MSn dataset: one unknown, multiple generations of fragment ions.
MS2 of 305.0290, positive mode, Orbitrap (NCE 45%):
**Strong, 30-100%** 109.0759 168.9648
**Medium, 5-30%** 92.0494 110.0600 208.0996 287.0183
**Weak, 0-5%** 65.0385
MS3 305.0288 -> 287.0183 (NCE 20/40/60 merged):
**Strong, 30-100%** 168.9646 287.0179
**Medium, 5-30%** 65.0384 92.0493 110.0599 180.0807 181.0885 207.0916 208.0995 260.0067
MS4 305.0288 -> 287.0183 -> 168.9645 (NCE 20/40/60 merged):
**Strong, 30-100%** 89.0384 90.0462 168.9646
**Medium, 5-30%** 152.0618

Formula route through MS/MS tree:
C14H14BrN2O+ -(H2O)-> C14H12BrN2+ -(C7H6N2)-> C7H6Br+
1. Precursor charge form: [M+H]+
2. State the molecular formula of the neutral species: C14H13BrN2O
3. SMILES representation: Cc1cccc(NC(=O)Cc2ccc(Br)cc2)n1
